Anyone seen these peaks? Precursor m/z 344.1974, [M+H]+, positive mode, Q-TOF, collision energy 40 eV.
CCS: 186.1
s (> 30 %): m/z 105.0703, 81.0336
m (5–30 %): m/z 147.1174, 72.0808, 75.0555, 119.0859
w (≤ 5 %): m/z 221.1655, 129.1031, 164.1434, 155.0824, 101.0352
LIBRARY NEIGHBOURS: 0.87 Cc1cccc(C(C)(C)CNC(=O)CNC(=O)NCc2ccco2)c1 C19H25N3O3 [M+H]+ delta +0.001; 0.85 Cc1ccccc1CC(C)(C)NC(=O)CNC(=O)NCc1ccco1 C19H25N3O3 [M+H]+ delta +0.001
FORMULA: C19H25N3O3
FRAGMENTS: 147.1174 C11H15+; 81.0336 C5H5O+; 72.0808 C4H10N+
SMILES: Cc1ccccc1C(C)(C)CNC(=O)CNC(=O)NCc1ccco1
